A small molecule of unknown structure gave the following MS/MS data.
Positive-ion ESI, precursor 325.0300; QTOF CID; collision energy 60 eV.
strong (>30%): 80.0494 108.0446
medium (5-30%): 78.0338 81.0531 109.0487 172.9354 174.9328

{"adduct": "[M+H]+", "formula": "C12H13BrN4O2", "smiles": "CCOc1ncccc1CNC(=O)c1[nH]ncc1Br"}
